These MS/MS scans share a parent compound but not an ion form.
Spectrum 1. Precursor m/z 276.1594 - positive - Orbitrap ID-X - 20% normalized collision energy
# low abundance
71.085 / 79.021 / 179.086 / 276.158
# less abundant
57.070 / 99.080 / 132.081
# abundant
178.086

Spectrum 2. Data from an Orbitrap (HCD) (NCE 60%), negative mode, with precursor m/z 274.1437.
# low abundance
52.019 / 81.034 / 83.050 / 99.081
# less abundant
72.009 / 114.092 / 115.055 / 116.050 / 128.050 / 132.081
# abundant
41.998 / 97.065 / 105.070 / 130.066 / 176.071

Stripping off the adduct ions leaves 275.1521 from 276.1594 as [M+H]+, 275.1510 from 274.1437 as [M-H]-.
Q: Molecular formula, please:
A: C16H21NO3
Q: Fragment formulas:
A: from the [M-H]- precursor, 176.071 C10H10NO2-, 130.066 C9H8N-, 105.070 C8H9-, 97.065 C6H9O-, 41.998 CNO-
Q: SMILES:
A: CC(C)(C)CC(=O)N1Cc2ccccc2CC1C(=O)O
